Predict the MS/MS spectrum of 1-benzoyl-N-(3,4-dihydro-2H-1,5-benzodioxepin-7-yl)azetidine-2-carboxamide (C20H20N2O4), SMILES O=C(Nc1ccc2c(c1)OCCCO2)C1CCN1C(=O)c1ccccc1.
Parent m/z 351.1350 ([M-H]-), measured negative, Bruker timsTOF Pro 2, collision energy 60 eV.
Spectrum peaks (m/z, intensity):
107.0373 27
120.0457 45
133.0530 47
134.0251 100
142.0661 37
148.0408 78
160.0406 74
174.0555 45
